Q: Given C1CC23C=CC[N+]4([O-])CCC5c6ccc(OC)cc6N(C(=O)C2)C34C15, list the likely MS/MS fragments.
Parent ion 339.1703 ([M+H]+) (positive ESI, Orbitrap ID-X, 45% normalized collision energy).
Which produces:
339.1704 48
322.1677 100
321.1600 30
307.1443 3
294.1733 8
294.1367 3
293.1289 4
279.1494 3
254.1176 2
239.0940 4
212.1069 4
158.0960 3
131.0726 3
